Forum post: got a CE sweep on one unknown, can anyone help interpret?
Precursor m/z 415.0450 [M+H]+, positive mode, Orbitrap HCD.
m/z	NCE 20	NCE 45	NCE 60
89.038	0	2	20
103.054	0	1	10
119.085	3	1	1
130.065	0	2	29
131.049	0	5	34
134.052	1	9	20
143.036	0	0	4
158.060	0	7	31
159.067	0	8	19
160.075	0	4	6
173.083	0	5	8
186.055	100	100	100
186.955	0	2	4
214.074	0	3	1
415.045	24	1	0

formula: C20H16BrFN2O2
smiles: c12ccccc1c(=O)n(C)cc2C(=O)NC1CC1c1ccc(Br)c(F)c1
